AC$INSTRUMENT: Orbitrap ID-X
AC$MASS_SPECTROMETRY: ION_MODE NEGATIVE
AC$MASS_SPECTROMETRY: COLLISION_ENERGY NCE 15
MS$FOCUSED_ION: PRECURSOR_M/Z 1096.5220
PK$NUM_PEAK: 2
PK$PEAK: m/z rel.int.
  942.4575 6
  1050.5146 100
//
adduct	[M+HCOO]-
formula	C52H69N13O11
fragments	1050.5146 C52H68N13O11-, 942.4575 C45H60N13O10-
smiles	C(CCC(NC(=O)OCc1ccccc1)C(=O)NCCCCC(NC(=O)C(Cc1ccc(O)cc1)NC(=O)c1cccnc1)C(=O)NC(Cc1cnc[nH]1)C(=O)N1CCCC1C(=O)NC(C(=O)O)C(C)CC)N=C(N)N
